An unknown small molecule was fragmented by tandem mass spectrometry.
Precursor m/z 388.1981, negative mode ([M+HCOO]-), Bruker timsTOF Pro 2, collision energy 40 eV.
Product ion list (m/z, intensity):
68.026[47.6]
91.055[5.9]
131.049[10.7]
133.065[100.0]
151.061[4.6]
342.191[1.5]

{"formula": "C18H25N5O2", "groups": "urea; benzene ring; morpholine", "smiles": "CC(Cn1cncn1)NC(=O)N1CCOC(CCc2ccccc2)C1", "name": "2-(2-phenylethyl)-N-[1-(1H-1,2,4-triazol-1-yl)propan-2-yl]morpholine-4-carboxamide"}
